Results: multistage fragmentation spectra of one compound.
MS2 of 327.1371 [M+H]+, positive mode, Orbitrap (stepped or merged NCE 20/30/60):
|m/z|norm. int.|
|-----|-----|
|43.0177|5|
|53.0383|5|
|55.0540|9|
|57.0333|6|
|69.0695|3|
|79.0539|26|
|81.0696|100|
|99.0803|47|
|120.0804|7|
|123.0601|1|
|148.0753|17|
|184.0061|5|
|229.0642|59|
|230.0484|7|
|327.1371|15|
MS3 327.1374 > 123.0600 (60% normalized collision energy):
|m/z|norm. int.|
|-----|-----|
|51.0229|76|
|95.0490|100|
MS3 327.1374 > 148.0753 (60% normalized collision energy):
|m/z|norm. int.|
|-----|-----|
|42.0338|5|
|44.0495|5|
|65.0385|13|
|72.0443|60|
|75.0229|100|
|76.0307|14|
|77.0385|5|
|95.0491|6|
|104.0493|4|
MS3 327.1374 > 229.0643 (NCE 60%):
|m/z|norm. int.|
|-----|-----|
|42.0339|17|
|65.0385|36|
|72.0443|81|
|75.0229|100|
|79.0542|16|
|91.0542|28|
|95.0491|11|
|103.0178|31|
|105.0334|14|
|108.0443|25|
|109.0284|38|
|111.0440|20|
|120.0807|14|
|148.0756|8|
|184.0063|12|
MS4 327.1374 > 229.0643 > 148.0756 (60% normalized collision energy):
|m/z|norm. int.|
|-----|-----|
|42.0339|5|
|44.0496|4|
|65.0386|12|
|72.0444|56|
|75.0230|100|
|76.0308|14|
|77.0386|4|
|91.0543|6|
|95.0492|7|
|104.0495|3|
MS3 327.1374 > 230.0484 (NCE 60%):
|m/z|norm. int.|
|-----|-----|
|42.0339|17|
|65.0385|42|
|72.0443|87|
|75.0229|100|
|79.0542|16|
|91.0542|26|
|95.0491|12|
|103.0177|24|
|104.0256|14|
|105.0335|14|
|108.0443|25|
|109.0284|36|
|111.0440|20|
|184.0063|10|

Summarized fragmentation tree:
C15H23N2O4S+ -(C6H13NO3S)-> C9H10NO+
C15H23N2O4S+ -(C6H10O)-> C9H13N2O3S+ -(H3NO2S)-> C9H10NO+
Question: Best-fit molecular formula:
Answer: C15H22N2O4S
Question: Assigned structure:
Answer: CN(C)C(=O)c1cccc(S(=O)(=O)NC2CCCOCC2)c1
Question: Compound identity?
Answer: N,N-dimethyl-3-[(oxepan-4-yl)sulfamoyl]benzamide
